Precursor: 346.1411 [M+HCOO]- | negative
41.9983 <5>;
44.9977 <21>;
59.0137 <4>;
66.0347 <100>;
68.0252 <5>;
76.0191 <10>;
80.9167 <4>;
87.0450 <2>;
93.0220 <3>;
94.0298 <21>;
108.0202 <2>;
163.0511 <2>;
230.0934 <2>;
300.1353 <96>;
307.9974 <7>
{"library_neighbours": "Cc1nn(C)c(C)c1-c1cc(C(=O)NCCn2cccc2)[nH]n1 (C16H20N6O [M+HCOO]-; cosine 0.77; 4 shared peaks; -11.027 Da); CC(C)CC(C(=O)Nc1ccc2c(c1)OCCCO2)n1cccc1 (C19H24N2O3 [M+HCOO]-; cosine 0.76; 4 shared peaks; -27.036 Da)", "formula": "C16H19N3O3", "neutral_losses": "CH2O2 (formic acid from the adduct) to 300.1353", "groups": "amide; pyridine", "smiles": "O=C(NCCn1cccc1)c1ccc(OC2CCOC2)nc1", "instrument": "Orbitrap ID-X, MSn scans merged into one pseudo-MS2", "collision_energy": "merged NCE 15/20/40/60"}
